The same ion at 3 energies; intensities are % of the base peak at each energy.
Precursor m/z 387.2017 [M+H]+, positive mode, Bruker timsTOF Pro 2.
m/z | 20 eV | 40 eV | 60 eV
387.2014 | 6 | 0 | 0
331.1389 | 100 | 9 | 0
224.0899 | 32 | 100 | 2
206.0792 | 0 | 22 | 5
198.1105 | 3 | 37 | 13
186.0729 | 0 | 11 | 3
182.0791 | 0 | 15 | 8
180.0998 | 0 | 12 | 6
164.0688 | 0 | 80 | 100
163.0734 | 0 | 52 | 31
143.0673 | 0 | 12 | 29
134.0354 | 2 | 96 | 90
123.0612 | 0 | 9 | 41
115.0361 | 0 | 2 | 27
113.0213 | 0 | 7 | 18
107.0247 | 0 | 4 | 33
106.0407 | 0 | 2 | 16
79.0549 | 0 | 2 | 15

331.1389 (C14H18F3N4O2+) rules the low-energy spectrum, and 164.0688 (C7H9F3N+) rules the high-energy one.
Q: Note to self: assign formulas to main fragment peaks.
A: 331.1389 C14H18F3N4O2+; 224.0899 C9H13F3NO2+; 206.0792 C9H11F3NO+; 198.1105 C8H15F3NO+; 186.0729 C9H10F2NO+; 182.0791 C7H11F3NO+; 180.0998 C8H13F3N+; 164.0688 C7H9F3N+
Q: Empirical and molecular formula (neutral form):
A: C18H25F3N4O2
Q: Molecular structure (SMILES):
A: CC(C)(C)n1cc(C#N)cc1NC(=O)N1CCC(C(C)(O)C(F)(F)F)CC1
Q: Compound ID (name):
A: N-(1-tert-butyl-4-cyano-1H-pyrrol-2-yl)-4-(1,1,1-trifluoro-2-hydroxypropan-2-yl)piperidine-1-carboxamide
